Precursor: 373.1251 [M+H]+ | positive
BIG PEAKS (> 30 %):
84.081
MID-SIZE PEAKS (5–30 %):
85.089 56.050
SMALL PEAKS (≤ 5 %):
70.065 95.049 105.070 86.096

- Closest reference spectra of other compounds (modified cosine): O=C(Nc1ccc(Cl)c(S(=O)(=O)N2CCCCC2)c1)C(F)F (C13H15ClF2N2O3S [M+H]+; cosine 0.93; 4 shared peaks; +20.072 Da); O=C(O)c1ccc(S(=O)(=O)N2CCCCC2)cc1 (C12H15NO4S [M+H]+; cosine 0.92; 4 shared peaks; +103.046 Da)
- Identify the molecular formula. C16H24N2O4S2
- Fragment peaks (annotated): 85.089 C5H11N+, 84.081 C5H10N+, 56.050 C3H6N+
- Are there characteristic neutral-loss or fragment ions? 84.081 = tetrahydropyridinium (piperidine type)
- Does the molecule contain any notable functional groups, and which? sulfonamide; benzene ring; piperidine
- SMILES: O=S(=O)(c1cccc(S(=O)(=O)N2CCCCC2)c1)N1CCCCC1
- Instrument: Orbitrap ID-X
- Collision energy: 60% (normalized)
